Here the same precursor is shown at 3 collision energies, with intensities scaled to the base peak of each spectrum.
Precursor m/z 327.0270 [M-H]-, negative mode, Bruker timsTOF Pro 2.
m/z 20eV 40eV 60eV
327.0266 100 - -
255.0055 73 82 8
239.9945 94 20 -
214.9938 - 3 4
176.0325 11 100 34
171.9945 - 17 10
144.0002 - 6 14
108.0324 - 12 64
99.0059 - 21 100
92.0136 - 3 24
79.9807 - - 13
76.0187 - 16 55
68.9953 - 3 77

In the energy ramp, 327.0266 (C10H10F3N2O5S-) starts as the base peak and 99.0059 (C2H2F3O-) ends as it.
FRAGMENTS: 255.0055 C7H6F3N2O3S-; 239.9945 C7H5F3NO3S-; 176.0325 C7H5F3NO-; 171.9945 C5H4N2O3S-; 144.0002 C4H4N2O2S-; 99.0059 C2H2F3O-; 92.0136 C5H2NO-; 79.9807 H2NO2S-
FORMULA: C10H11F3N2O5S
SMILES: C(Oc1ccc(S(=O)(=O)NC(C)C(=O)O)cn1)C(F)(F)F
